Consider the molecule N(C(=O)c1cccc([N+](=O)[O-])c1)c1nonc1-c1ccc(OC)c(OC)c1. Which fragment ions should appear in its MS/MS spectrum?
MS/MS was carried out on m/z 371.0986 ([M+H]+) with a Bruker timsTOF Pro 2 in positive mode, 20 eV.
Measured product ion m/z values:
peak_mz  int  ion
150.0190  16  C7H4NO3+
163.0636  21
191.0820  6
204.0769  8  C10H10N3O2+
205.0750  4
326.0777  12
341.1010  100
371.1000  5  C17H15N4O6+
